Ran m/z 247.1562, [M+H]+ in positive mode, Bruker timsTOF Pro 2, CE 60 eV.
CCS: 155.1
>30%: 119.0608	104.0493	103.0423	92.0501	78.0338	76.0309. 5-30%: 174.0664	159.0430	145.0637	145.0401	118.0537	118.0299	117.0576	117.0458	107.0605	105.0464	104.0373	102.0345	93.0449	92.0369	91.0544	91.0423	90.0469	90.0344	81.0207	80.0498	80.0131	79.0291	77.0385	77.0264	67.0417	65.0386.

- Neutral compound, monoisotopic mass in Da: 246.1481
- Deduce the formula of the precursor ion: C13H19N4O+
- Assigned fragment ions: 174.0664 C9H8N3O+, 159.0430 C8H5N3O+, 93.0449 C5H5N2+
- Peak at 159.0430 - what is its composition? C8H5N3O+
- Product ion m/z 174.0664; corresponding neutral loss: C4H11N
- Which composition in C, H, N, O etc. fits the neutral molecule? C13H18N4O
- From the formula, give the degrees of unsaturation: 7
- Substructures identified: amide, pyrazole
- Candidate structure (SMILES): CCC(C)NC(=O)c1cnn(C)c1-n1cccc1
